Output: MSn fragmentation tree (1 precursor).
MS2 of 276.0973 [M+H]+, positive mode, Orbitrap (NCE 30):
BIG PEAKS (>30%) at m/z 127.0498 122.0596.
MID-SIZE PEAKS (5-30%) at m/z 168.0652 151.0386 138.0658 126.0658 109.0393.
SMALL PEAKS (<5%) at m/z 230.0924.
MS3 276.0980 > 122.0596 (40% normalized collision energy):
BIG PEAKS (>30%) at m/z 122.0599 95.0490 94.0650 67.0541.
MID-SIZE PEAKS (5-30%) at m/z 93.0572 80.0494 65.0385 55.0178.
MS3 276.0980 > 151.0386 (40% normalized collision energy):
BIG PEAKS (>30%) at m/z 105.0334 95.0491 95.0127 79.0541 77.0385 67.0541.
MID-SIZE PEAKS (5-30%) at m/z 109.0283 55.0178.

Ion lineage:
C13H14N3O4+ -(C6H6N2O3)-> C7H8NO+
C13H14N3O4+ -(C5H7N3O)-> C8H7O3+
Q: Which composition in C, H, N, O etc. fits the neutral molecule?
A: C13H13N3O4
Q: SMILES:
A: c12ccoc1CCN(C(=O)c1cnc(C)[nH]1)C2C(=O)O
